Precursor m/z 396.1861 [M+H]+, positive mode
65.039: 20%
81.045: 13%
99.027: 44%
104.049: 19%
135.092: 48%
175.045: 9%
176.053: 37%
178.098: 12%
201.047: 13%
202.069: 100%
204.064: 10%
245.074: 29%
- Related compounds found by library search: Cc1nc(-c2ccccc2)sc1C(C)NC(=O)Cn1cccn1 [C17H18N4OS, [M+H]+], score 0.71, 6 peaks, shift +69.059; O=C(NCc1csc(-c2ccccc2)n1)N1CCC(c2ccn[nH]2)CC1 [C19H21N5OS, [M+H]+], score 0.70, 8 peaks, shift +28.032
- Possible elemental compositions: C21H25N5OS (+2.1 ppm), C21H22FN5O2 (+7.8 ppm), C12H26ClF4N7O (-8.9 ppm); 85 CHNOPSFCl formulas within 10 ppm
- what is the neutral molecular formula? C21H25N5OS
- Main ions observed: 245.074 C13H13N2OS+, 202.069 C12H12NS+, 176.053 C10H10NS+, 135.092 C8H11N2+, 65.039 C5H5+
- Precursor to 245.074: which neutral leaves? C8H13N3
- Functional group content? urea; benzene ring; piperidine; pyrazole; thiazole
- Can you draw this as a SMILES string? CC(NC(=O)N1CCC(c2ccn[nH]2)CC1)c1sc(-c2ccccc2)nc1C
- So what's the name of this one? N-[1-(4-methyl-2-phenyl-1,3-thiazol-5-yl)ethyl]-4-(1H-pyrazol-5-yl)piperidine-1-carboxamide
- Instrument: Bruker timsTOF Pro 2
- Energy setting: 60 eV
- Collision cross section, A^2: 197.2
